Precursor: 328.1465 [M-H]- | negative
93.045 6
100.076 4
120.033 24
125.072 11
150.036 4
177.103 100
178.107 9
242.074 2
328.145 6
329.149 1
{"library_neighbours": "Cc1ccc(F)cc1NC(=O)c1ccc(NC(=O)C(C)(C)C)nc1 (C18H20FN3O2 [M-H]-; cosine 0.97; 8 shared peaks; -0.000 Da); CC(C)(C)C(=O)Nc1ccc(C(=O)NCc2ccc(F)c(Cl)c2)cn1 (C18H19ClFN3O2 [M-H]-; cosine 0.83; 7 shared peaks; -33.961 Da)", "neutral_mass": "329.1540", "candidate_formulas": "C18H20FN3O2 (-0.5 ppm), C10H22ClF2N7O (-1.4 ppm), C15H21F2N3O3 (-4.0 ppm), C10H27N5O3S2 (-5.3 ppm), C12H27NO7S (+9.0 ppm); 40 CHNOPSFCl formulas within 10 ppm", "formula": "C18H20FN3O2", "fragments": "177.103 C10H13N2O-; 150.036 C8H5FNO-; 120.033 C6H4N2O-; 100.076 C5H10NO-; 93.045 C5H5N2-", "smiles": "Cc1cc(NC(=O)c2ccc(NC(=O)C(C)(C)C)nc2)ccc1F", "instrument": "Bruker timsTOF Pro 2", "collision_energy": "40 eV", "ccs": "203.5"}
